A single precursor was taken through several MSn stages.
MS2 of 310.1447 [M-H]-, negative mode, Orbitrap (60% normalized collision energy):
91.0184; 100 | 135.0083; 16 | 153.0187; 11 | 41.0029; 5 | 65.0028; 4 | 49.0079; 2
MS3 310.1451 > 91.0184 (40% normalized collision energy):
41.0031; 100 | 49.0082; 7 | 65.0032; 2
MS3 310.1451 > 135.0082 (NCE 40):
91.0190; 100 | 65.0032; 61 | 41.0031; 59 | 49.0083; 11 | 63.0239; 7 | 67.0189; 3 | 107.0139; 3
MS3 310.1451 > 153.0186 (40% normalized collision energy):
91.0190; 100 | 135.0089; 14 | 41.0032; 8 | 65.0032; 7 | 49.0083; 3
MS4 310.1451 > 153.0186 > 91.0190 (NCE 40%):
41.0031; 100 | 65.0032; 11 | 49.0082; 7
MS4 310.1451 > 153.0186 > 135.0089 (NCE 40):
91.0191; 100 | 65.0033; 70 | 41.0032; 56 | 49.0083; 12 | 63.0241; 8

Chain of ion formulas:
C19H20NO3- -(C13H17NO2)-> C6H3O-
C19H20NO3- -(C12H17N)-> C7H3O3-
Q: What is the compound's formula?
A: C19H21NO3
Q: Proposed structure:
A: c1(O)cc(O)ccc1C(=O)N1CCCCC1Cc1ccccc1
